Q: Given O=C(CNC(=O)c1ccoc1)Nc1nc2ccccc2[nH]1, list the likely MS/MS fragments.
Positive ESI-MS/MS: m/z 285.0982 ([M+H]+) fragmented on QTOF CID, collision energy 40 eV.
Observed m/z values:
92.0498 40
95.0130 478
134.0718 999
146.0716 121
210.0674 23
CCS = 166.4
